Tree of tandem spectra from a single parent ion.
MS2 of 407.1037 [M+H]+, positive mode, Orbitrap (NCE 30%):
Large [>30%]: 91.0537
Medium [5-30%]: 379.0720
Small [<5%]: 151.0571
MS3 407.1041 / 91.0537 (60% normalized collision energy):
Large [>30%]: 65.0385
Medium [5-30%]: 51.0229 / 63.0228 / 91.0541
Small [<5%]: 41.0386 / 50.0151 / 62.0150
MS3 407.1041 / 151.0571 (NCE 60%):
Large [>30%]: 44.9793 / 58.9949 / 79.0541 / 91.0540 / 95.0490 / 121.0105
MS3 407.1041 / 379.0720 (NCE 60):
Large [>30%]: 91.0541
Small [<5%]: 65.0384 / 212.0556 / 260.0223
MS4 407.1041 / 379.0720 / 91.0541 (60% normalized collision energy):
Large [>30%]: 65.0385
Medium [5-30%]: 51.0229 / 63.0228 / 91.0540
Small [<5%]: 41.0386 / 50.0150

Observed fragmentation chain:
C20H18F3N2O2S+, minus C13H11F3N2O2S gives C7H7+
C20H18F3N2O2S+, minus C2H4 gives C18H14F3N2O2S+, minus C11H7F3N2O2S gives C7H7+
{"formula": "C20H17F3N2O2S", "name": "BETP", "smiles": "C(C)[S+]([O-])c1nc(-c2cccc(OCc3ccccc3)c2)cc(C(F)(F)F)n1"}
